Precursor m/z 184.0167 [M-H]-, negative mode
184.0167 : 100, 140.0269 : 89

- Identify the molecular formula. C8H8ClNO2
- Peak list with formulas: 140.0269 C7H7ClN-
- Observed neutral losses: CO2 (carbon dioxide) to 140.0269
- In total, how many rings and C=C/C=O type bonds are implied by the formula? 5
- Tentative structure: N(CC(=O)O)c1ccc(Cl)cc1
- MS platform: Orbitrap ID-X
- Energy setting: NCE 20%
